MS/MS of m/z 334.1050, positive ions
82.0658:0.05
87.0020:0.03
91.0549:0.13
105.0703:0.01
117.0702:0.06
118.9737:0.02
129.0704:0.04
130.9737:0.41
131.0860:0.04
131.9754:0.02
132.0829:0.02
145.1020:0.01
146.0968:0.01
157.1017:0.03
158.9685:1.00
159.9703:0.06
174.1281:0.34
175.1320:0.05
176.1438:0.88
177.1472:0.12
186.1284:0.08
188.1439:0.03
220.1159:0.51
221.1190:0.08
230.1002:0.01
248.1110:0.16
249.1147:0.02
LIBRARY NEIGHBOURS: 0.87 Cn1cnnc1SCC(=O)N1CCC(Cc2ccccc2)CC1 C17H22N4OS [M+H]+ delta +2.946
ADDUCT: [M+H]+
FORMULA: C16H19N3OS2
RDBE: 9
SMILES: O=C(CSc1nncs1)N1CCC(Cc2ccccc2)CC1
INSTRUMENT: Bruker timsTOF Pro 2
COLLISION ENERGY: 40 eV
CCS: 182.7
